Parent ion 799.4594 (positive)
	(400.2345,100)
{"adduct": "[2M+H]+", "formula": "C21H29N5O3", "fragments": "400.2345 C21H30N5O3+", "instrument": "Bruker timsTOF Pro 2", "collision_energy": "20 eV", "ccs": "289.6"}
